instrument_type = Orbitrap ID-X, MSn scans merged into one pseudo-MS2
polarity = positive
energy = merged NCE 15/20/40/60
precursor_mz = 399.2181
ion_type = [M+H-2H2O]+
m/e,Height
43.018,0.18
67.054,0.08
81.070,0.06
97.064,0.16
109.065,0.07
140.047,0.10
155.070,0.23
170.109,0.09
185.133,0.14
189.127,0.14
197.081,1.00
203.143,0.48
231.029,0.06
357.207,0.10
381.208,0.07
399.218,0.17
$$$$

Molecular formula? C24H34O7. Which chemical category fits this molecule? Fatty Acyls / Fatty alcohols. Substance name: Verrucosidinol. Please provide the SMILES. o1c(C(C)(O)C(O)C(C)=CC(C)=CC2(C)OC(C)C3(C)OC23)c(C)c(OC)c(C)c1=O.
